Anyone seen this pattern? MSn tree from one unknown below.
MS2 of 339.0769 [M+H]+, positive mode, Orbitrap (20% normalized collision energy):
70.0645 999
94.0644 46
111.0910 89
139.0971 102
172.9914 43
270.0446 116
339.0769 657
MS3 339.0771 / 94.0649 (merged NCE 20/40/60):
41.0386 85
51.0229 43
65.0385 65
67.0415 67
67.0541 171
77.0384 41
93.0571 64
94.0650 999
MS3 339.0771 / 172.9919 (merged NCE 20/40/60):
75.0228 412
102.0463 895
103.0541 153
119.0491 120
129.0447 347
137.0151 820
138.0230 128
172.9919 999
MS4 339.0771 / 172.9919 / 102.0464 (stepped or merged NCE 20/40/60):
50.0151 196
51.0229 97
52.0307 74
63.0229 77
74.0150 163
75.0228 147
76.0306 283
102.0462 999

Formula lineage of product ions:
C15H17Cl2N4O+, minus C9H9Cl2N3O gives C6H8N+
C15H17Cl2N4O+, minus C7H10N4O gives C8H7Cl2+, minus Cl2H gives C8H6+
{"formula": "C15H16Cl2N4O", "smiles": "O=C(CCc1ccc(Cl)c(Cl)c1)N1CCC(n2ccnn2)C1"}
